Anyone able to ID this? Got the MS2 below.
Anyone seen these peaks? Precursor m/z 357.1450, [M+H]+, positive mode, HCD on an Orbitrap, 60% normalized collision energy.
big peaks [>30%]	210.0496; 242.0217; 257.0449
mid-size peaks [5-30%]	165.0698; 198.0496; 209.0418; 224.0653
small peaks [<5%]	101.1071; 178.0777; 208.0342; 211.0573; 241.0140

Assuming [M+H]+, what neutral mass results? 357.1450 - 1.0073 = 356.1377 Da.
We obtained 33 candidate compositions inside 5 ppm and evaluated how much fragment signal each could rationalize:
C12H20N8O3S -0.5 ppm, 96%
C20H24N2S2 -1.0 ppm, 100%
C22H25ClS +3.3 ppm, 69%
Formula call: C20H24N2S2 | -1.0 ppm | RDBE 10
How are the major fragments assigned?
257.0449 C15H13S2+, loss of C5H12N2
242.0217 C14H10S2+, loss of C6H15N2
224.0653 C15H12S+, loss of C5H13N2S
210.0496 C14H10S+, loss of C6H15N2S
209.0418 C14H9S+, loss of C6H16N2S
198.0496 C13H10S+, loss of C7H15N2S
101.1071 C5H13N2+, loss of C15H12S2
Taken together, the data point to CSc1ccc2c(c1)C(N1CCN(C)CC1)Cc1ccccc1S2 (C20H24N2S2).
What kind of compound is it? Benzothiepins / Dibenzothiepins
